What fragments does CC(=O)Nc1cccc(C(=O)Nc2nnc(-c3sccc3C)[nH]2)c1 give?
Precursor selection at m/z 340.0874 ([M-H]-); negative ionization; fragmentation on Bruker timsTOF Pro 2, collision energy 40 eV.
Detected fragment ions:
117.045 30 C7H5N2-; 159.052 30; 159.056 89 C9H7N2O-; 159.060 44; 179.041 268; 205.020 999 C8H5N4OS-; 298.075 134 C14H12N5OS-; 298.083 54
CCS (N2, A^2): 182.4
